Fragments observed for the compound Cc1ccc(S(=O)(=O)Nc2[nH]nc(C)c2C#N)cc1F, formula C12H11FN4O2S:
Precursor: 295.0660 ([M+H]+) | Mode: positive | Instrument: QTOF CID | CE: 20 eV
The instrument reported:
109.046 239
121.051 123
122.059 80
137.052 51
173.008 307
175.022 30
185.015 22
188.062 127
202.078 23
229.089 665
231.103 27
277.056 147
295.067 999
